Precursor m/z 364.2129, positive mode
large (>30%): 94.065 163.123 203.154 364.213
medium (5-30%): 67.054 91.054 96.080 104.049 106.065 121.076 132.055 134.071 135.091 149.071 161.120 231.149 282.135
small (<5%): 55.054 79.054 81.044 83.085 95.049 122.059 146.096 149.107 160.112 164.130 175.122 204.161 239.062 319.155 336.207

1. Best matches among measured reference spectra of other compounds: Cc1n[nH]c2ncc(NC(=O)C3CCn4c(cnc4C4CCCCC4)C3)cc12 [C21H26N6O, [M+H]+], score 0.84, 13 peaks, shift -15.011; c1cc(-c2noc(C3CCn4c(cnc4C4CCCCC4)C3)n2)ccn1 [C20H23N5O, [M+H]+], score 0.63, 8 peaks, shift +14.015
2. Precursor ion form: [M+H]+
3. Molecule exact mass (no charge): 363.2059
4. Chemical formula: C21H25N5O
5. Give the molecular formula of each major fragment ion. 231.149 C14H19N2O+, 203.154 C13H19N2+, 163.123 C10H15N2+, 135.091 C8H11N2+, 121.076 C7H9N2+
6. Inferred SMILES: O=C(Nc1ccc2[nH]ncc2c1)C1CCn2c(cnc2C2CCCCC2)C1
7. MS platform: Orbitrap ID-X
8. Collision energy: merged NCE 20/60
